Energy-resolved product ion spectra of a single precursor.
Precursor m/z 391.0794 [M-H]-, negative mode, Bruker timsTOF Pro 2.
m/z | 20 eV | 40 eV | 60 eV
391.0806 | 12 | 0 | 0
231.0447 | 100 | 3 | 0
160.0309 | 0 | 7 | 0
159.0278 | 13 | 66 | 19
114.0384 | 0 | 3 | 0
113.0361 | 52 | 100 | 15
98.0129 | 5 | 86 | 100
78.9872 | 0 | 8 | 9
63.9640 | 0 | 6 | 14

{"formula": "C18H20N2O4S2", "smiles": "CN(CC(=O)NC1CCS(=O)(=O)C1)C(=O)c1ccc(-c2ccccc2)s1"}
